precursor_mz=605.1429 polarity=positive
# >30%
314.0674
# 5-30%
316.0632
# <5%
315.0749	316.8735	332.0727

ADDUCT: [2M+Na]+
FORMULA: C14H14ClN3O2
INSTRUMENT: Bruker timsTOF Pro 2
COLLISION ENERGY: 20/40/60 eV combined
CCS: 254.0
